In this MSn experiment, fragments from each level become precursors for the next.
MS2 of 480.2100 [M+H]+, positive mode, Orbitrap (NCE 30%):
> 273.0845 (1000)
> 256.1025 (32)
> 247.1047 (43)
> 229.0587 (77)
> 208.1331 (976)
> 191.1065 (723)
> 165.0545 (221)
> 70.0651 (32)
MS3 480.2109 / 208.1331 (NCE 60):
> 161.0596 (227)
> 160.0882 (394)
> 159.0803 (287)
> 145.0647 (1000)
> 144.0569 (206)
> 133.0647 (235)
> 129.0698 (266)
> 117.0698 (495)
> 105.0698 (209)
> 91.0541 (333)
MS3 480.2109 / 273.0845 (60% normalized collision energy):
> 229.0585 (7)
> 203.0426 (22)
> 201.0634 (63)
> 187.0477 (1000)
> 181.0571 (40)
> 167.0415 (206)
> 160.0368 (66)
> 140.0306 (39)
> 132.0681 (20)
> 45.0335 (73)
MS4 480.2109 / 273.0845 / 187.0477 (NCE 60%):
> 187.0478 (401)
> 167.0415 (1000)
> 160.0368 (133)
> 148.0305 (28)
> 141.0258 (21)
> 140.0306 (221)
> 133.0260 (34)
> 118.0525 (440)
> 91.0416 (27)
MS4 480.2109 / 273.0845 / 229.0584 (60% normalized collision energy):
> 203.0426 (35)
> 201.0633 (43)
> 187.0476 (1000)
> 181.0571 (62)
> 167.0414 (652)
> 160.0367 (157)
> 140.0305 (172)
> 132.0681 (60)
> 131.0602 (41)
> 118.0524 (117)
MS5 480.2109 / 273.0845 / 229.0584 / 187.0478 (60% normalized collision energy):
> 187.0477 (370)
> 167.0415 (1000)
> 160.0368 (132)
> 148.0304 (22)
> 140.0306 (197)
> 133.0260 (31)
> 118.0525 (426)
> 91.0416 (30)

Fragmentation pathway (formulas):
C24H29F3N3O4+, minus C12H11F3N2O2 gives C12H18NO2+
C24H29F3N3O4+, minus C12H17NO2 gives C12H12F3N2O2+, minus C4H6O2 gives C8H6F3N2+
C24H29F3N3O4+, minus C12H17NO2 gives C12H12F3N2O2+, minus C2H4O gives C10H8F3N2O+, minus C2H2O gives C8H6F3N2+
Question: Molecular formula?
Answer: C24H28F3N3O4
Question: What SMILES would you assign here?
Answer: COc1ccc(C2CCCN2C(=O)Nc2cc(C(F)(F)F)ccc2N2CCOCC2)cc1OC
